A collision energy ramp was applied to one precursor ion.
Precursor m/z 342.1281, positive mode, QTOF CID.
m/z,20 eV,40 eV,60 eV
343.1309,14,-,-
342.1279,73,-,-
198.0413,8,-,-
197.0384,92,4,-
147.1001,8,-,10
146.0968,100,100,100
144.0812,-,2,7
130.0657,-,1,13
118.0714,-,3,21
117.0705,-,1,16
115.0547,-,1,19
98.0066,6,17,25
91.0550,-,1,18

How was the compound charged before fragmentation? [M+H]+
Determine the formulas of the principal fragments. 146.0968 C10H12N+; 130.0657 C9H8N+; 117.0705 C9H9+; 115.0547 C9H7+; 98.0066 C4H4NS+; 91.0550 C7H7+
Deduce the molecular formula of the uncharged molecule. C18H19N3O2S
Annotated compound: 1-(2,3-dihydro-1H-inden-5-yl)-5-oxo-N-[(1,3-thiazol-2-yl)methyl]pyrrolidine-3-carboxamide
Connectivity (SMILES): O=C(NCc1nccs1)C1CC(=O)N(c2ccc3c(c2)CCC3)C1
